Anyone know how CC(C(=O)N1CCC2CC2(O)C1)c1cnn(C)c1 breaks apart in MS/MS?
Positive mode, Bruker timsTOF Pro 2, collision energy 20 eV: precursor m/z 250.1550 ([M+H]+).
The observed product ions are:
MZ:96.0813 h:7 ion:C6H10N+
MZ:97.0653 h:4 ion:C6H9O+
MZ:109.0767 h:65 ion:C6H9N2+
MZ:114.0922 h:5 ion:C6H12NO+
MZ:137.0714 h:14 ion:C7H9N2O+
MZ:154.0981 h:8 ion:C7H12N3O+
MZ:166.0986 h:3 ion:C8H12N3O+
MZ:208.1447 h:9 ion:C11H18N3O+
MZ:250.1553 h:100 ion:C13H20N3O2+
CCS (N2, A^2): 163.0
